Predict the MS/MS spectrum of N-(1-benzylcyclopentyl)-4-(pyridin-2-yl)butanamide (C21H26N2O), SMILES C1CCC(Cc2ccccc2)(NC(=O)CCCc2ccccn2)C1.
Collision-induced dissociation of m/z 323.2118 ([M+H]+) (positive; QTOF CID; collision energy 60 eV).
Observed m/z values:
65.039/22,
78.034/32,
91.054/464,
92.049/246,
117.070/34,
118.065/23,
120.081/999,
148.076/43
